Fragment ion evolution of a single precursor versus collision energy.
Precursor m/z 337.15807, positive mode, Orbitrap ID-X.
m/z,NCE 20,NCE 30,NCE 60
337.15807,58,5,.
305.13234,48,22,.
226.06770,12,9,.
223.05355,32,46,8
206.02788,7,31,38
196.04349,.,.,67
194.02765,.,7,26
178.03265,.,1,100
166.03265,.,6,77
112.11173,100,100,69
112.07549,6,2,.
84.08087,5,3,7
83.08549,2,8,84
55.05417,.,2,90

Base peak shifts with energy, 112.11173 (C7H14N+) first, then 178.03265 (C9H8NOS+) at the top of the ramp.
Ionization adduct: [M+H]+. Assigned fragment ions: 305.13234 C16H21N2O2S+, 223.05355 C10H11N2O2S+, 206.02788 C10H8NO2S+, 196.04349 C9H10NO2S+, 194.02765 C9H8NO2S+, 178.03265 C9H8NOS+, 166.03265 C8H8NOS+, 112.11173 C7H14N+. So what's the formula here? C17H24N2O3S. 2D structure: COC(=O)c1c(NC(=O)CNC2CCCCC2)sc2c1CCC2.
